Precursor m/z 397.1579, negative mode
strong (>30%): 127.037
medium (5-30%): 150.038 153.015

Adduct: [M+HCOO]-
Neutral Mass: 352.1598
Formula: C18H22F2N2O3
Fragments: 127.037 C7H5F2-
Smiles: O=C(Cc1cccc(F)c1F)N1CCC(C2OCCC2C(N)=O)CC1
Instrument: Bruker timsTOF Pro 2
Collision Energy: 60 eV
Ccs: 190.8
